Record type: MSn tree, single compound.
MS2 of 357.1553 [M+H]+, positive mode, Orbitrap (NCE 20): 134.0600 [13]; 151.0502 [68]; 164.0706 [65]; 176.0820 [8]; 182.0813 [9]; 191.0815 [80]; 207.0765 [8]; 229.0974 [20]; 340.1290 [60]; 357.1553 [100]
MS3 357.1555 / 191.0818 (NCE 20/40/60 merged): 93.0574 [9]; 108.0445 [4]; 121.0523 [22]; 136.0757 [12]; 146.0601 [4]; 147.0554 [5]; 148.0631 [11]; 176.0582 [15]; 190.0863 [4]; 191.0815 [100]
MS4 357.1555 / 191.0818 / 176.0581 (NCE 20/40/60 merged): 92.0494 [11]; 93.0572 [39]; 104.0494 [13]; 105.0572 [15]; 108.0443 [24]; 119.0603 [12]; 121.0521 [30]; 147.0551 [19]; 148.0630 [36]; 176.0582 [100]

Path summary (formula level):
C18H21N4O4+, minus C8H10N2O2 gives C10H11N2O2+, minus CH3 gives C9H8N2O2+
formula: C18H20N4O4
smiles: CC(C)c1cc(C(=O)N2CC3CC2C3c2ocnc2C(N)=O)cc(=O)[nH]1
